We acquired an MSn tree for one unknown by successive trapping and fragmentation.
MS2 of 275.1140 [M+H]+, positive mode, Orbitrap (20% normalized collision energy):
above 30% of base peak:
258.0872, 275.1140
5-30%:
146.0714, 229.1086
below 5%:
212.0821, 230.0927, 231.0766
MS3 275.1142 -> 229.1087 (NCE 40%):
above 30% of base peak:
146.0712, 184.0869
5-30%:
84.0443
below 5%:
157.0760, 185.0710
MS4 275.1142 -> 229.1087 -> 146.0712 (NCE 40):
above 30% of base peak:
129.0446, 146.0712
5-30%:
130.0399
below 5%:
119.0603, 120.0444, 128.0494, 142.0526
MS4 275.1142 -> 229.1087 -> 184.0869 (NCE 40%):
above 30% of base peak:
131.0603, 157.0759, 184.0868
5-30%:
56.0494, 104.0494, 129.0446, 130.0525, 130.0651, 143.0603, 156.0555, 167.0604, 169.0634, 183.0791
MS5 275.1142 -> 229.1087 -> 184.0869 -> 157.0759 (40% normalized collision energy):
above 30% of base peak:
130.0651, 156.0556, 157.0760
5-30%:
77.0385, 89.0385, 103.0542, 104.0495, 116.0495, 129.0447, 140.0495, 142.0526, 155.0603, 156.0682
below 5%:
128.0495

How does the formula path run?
C13H15N4O3+ -(CH2O2)-> C12H13N4O+ -(C4H5NO)-> C8H8N3+
C13H15N4O3+ -(CH2O2)-> C12H13N4O+ -(CH3NO)-> C11H10N3+ -(CHN)-> C10H9N2+
What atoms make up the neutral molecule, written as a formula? C13H14N4O3. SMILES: NC(=O)CCC(Nc1ncnc2ccccc12)C(=O)O.
